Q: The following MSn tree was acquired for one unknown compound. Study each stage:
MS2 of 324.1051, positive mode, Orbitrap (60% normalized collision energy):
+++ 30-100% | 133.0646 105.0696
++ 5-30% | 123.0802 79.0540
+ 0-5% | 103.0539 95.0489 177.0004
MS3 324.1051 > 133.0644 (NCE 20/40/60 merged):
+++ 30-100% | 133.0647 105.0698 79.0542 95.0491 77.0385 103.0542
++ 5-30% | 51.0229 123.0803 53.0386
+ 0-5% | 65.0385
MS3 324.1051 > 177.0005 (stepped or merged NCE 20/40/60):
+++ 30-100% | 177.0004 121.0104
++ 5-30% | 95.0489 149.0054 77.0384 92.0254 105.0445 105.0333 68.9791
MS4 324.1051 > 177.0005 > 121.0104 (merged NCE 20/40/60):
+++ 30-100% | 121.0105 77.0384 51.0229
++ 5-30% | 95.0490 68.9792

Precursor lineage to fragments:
C19H18NO2S+ -(C10H9NOS)-> C9H9O+
C19H18NO2S+ -(C10H13N)-> C9H5O2S+ -(C2O2)-> C7H5S+
Question: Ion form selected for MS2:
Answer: [M+H-H2O]+
Question: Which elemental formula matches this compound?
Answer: C19H19NO3S
Question: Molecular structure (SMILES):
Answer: Cc1ccc(C(=O)NCC(O)c2cc(-c3ccco3)cs2)c(C)c1
